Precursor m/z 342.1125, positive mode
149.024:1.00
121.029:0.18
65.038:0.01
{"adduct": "[M+H]+", "neutral_mass": "341.1045", "candidate_formulas": "C14H19N3O5S (+2.0 ppm), C9H19F4N3O4S (+5.8 ppm), C13H22Cl2FN3O2 (-6.1 ppm), C10H21ClN5O4P (+9.5 ppm); 76 CHNOPSFCl formulas within 10 ppm", "formula": "C14H19N3O5S", "precursor_ion": "C14H20N3O5S+", "groups": "amide, sulfonamide, benzene ring, piperazine", "smiles": "CN(C)S(=O)(=O)N1CCN(C(=O)c2ccc3c(c2)OCO3)CC1", "instrument": "Bruker timsTOF Pro 2", "collision_energy": "40 eV", "ccs": "174.3"}
